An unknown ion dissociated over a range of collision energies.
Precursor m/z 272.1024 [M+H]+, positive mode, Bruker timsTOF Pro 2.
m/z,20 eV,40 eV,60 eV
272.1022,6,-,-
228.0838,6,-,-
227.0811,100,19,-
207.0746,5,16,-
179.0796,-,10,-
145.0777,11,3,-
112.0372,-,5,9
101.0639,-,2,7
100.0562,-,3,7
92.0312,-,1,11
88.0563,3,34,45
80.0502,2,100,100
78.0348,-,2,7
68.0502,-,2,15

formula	C9H13F4N3O2
smiles	NC(=O)C1CC(F)CN1CC(=O)NCC(F)(F)F
